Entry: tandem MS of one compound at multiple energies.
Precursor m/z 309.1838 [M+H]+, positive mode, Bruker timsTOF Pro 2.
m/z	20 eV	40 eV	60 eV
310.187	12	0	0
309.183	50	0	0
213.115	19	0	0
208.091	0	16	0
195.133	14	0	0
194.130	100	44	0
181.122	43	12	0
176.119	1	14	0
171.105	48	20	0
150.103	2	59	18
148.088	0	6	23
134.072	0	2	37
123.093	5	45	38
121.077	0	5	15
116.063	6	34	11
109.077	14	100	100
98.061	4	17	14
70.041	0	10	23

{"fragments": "213.115 C9H14FN4O+, 194.130 C10H16N3O+, 171.105 C7H12FN4+, 116.063 C4H7FN3+, 98.061 C5H8NO+, 70.041 C2H4N3+", "formula": "C14H21FN6O", "name": "3-(3,5-dimethyl-1H-pyrazol-4-yl)-4-{[1-(2-fluoroethyl)-1H-1,2,4-triazol-5-yl]methyl}morpholine", "smiles": "Cc1n[nH]c(C)c1C1COCCN1Cc1ncnn1CCF"}
